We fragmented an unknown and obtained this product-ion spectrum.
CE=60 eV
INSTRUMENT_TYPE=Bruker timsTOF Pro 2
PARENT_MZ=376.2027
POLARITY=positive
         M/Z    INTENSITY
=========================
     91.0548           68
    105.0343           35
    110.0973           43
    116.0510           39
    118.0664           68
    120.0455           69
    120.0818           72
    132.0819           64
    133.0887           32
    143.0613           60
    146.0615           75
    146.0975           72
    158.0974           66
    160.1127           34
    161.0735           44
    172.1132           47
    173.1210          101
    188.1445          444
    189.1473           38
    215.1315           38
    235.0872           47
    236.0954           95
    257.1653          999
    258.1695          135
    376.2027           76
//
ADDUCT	[M+H]+
NEUTRAL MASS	375.1947
PRECURSOR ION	C23H26N3O2+
FRAGMENTS	236.0954 C15H12N2O+, 188.1445 C13H18N+, 173.1210 C12H15N+
FORMULA	C23H25N3O2
RDBE	13
GROUPS	amide; benzene ring; pyrimidine
SMILES	c1ccc2nc(C)n(-c3ccc(C(=O)N4CCCC(C)CC4)cc3)c(=O)c2c1
NAME	2-methyl-3-[4-(4-methylazepane-1-carbonyl)phenyl]-3,4-dihydroquinazolin-4-one
